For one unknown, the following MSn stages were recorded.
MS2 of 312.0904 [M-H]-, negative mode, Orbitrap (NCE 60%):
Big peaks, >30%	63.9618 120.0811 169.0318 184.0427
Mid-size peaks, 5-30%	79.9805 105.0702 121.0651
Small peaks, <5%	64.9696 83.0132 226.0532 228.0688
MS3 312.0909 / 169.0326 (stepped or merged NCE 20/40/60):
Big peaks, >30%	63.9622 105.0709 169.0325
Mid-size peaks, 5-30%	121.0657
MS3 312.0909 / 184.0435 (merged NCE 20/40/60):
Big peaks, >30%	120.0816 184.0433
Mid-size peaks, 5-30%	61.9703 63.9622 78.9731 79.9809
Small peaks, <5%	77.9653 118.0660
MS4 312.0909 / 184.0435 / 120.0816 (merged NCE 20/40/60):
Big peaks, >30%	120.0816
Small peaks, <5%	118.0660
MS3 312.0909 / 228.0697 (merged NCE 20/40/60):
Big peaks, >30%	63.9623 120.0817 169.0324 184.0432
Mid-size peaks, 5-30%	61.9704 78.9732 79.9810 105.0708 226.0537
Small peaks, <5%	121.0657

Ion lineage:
C14H18NO5S-, minus C6H9NO3 gives C8H9O2S-
C14H18NO5S-, minus C6H8O3 gives C8H10NO2S-
C14H18NO5S-, minus C4H4O2 gives C10H14NO3S-
- What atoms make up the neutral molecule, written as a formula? C14H19NO5S
- Which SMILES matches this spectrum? Cc1ccc(S(=O)(=O)N2CCOC(CC(=O)O)C2)cc1C
